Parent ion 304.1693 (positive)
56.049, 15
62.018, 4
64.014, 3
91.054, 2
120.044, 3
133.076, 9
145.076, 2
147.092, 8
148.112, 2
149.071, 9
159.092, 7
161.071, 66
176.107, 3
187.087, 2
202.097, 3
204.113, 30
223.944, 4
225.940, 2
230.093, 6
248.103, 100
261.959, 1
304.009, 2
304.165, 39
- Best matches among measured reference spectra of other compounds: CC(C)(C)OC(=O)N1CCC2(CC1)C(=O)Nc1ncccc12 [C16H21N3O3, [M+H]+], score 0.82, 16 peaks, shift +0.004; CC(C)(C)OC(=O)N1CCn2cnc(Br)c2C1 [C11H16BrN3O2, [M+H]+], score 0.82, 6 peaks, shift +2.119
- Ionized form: [M+H]+
- Possible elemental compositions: C11H19F2N7O (+0.4 ppm), C21H21NO (-1.0 ppm), C13H23ClFN5 (-1.9 ppm); 10 CHNOPSFCl formulas within 5 ppm
- what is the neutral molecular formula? C21H21NO
- For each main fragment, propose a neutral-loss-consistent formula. 120.044 C7H6NO+
- Connectivity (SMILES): COc1ccccc1CNC(c1ccccc1)c1ccccc1
- Instrument: Orbitrap ID-X
- Energy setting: NCE 20/30/60 merged
